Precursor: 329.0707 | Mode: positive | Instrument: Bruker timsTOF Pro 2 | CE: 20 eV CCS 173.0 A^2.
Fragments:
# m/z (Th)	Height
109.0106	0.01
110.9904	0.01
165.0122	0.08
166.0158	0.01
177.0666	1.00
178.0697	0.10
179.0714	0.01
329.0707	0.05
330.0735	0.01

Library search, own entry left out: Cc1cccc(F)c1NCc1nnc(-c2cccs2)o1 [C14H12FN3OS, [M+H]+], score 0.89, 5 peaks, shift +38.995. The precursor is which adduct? [M+H]+. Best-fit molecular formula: C15H12N4O3S. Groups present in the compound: aniline nitrogen; nitro; benzene ring; thiophene. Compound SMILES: c1cc([N+](=O)[O-])cc2c1CCN2Cc1nnc(-c2cccs2)o1.
